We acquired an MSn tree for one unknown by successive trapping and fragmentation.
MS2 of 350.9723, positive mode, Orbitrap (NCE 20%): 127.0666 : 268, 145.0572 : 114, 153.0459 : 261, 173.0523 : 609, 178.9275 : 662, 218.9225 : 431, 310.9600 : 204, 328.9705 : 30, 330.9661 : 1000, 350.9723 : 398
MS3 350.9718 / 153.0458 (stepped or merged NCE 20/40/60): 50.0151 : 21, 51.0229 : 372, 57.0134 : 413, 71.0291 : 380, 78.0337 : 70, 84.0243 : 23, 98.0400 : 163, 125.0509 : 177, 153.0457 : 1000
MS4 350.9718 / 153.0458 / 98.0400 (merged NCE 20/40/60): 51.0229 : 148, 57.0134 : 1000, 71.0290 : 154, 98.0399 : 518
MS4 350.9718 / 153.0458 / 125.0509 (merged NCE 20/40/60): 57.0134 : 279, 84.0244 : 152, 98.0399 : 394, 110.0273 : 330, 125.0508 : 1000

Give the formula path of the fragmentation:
C10H10BrF2N4OS+, minus C3H4BrFN2S gives C7H6FN2O+, minus C2HNO gives C5H5FN+
C10H10BrF2N4OS+, minus C3H4BrFN2S gives C7H6FN2O+, minus CO gives C6H6FN2+
Question: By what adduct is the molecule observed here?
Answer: [M+H]+
Question: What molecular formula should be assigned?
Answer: C10H9BrF2N4OS
Question: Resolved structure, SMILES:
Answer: Cc1cc(C(F)F)nn1CC(=O)Nc1ncc(Br)s1
Question: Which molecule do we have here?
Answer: N-(5-bromo-1,3-thiazol-2-yl)-2-[3-(difluoromethyl)-5-methyl-1H-pyrazol-1-yl]acetamide
